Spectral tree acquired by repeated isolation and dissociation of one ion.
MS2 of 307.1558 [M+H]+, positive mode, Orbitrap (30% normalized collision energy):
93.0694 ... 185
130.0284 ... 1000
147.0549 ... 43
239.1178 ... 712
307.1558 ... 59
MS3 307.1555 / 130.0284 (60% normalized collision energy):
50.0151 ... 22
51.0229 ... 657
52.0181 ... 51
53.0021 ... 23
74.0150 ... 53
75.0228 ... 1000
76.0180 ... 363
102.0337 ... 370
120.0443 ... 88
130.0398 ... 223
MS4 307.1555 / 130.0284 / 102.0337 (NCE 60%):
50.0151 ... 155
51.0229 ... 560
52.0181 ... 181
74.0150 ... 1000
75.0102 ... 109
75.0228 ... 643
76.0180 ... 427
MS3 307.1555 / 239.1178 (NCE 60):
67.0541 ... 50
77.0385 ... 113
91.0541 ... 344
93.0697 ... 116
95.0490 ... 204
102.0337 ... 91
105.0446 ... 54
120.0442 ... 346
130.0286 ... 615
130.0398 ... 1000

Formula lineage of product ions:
C18H19N4O+, minus C10H15N3 gives C8H4NO+, minus CO gives C7H4N+
C18H19N4O+, minus C3H4N2 gives C15H15N2O+
What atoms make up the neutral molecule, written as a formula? C18H18N4O. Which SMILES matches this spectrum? N#Cc1cccc(C(=O)N2C3CCC2CC(n2cccn2)C3)c1.
